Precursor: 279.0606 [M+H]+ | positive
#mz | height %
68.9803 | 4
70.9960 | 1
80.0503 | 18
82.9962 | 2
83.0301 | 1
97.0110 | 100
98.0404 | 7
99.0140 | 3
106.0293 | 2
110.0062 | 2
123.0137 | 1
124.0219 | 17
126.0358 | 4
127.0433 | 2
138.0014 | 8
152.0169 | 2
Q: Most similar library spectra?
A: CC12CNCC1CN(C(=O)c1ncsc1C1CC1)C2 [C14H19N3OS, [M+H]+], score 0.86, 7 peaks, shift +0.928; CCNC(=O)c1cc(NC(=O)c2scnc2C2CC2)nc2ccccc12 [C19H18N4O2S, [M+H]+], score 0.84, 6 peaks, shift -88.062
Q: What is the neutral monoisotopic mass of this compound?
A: 278.0525
Q: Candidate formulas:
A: C13H11FN2O2S (+2.9 ppm), C8H17F2O4PS (-7.2 ppm), C10H15O7P (-8.0 ppm); 48 CHNOPSFCl formulas within 10 ppm
Q: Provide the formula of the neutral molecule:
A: C13H11FN2O2S
Q: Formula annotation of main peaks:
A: 138.0014 C6H4NOS+, 126.0358 C6H5FNO+, 124.0219 C6H6NS+, 98.0404 C5H5FN+
Q: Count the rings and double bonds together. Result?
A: 9
Q: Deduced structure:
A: c1c(O)ccc(NC(=O)c2scnc2C2CC2)c1F
Q: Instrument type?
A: Bruker timsTOF Pro 2
Q: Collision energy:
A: 60 eV
Q: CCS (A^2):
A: 166.0
